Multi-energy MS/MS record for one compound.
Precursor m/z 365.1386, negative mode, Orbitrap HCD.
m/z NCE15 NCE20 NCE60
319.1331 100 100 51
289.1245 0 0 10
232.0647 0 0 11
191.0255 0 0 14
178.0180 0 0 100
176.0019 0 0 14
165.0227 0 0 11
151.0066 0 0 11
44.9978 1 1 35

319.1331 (C16H20ClN4O-) dominates at low energy and 178.0180 (C8H5ClN3-) at high energy.
Question: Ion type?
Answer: [M+HCOO]-
Question: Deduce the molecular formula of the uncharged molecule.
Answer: C16H21ClN4O
Question: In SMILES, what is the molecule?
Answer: Clc1ccc2c(NCCCCN3CCOCC3)ncnc2c1
